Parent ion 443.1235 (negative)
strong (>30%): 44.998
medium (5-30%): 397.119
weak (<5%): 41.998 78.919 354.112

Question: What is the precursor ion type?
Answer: [M+HCOO]-
Question: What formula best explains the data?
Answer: C19H19ClN6O2
Question: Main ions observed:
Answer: 397.119 C19H18ClN6O2-; 354.112 C18H17ClN5O-; 41.998 CNO-
Question: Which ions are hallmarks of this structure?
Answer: 41.998 = cyanate
Question: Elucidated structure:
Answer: Cn1ncc2c1CCN(C(=O)c1ccc(Cn3cc(Cl)cn3)cc1)C2C(N)=O
Question: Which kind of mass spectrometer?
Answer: Orbitrap ID-X
Question: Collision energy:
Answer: 20% (normalized)
